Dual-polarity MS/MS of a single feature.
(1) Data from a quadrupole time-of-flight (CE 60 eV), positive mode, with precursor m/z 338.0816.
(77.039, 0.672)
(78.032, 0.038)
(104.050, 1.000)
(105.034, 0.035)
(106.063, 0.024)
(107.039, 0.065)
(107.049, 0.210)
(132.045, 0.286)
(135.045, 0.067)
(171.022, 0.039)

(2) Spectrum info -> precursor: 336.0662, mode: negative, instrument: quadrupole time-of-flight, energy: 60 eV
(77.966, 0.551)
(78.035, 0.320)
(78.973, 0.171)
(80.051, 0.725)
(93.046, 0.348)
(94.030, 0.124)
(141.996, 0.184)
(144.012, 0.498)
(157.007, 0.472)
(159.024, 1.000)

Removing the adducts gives 337.0743 from 338.0816 as [M+H]+, 337.0735 from 336.0662 as [M-H]-.
- Molecular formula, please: C14H15N3O5S
- Peak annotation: from the [M+H]+ precursor, 135.045 C8H7O2+; 132.045 C8H6NO+; 107.049 C7H7O+; 104.050 C7H6N+; 77.039 C6H5+
- What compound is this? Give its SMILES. Cn1cc(S(=O)(=O)NCc2ccc(C(=O)O)cc2)cc1C(N)=O
